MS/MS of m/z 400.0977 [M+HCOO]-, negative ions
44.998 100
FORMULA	C18H17N3O3S
SMILES	CNC(=O)c1ccc(S(=O)(=O)N(C)c2cccc3cccnc23)cc1
INSTRUMENT	Orbitrap ID-X
COLLISION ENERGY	NCE 60%
